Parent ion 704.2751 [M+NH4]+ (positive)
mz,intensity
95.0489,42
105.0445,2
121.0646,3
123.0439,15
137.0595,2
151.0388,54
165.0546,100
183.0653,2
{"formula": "C31H42O17", "fragments": "165.0546 C9H9O3+; 151.0388 C8H7O3+; 123.0439 C7H7O2+; 95.0489 C6H7O+", "np_class": "Terpenoids; Monoterpenoids; Secoiridoid monoterpenoids", "groups": "ester, phenol, alcohol, methoxy, glycoside, benzene ring", "smiles": "OC1C(OCCc2ccc(O)cc2)OC(COC(=O)CC2C(C(=O)OC)=COC(OC3OC(CO)C(O)C(O)C3O)C2=CC)C(O)C1O", "name": "Nuezhenide", "reported_from": "Ligustrum lucidum, Ligustrum japonicum, Syringa vulgaris, among others", "instrument": "Orbitrap ID-X", "collision_energy": "NCE 60%"}
